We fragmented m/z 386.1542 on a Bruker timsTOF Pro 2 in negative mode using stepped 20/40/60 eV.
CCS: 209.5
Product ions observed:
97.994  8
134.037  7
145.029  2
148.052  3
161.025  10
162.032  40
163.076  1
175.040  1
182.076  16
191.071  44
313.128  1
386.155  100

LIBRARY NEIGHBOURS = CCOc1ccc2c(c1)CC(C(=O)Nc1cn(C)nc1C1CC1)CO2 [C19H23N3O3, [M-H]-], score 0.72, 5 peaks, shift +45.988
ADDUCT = [M-H]-
FORMULA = C20H25N3O3S
PRECURSOR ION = C20H24N3O3S-
FRAGMENTS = 191.071 C11H11O3-; 182.076 C8H12N3S-; 97.994 C3H2N2S-
RDBE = 10
SMILES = CCOc1ccc2c(c1)CC(C(=O)Nc1ncc(C3CCNCC3)s1)CO2
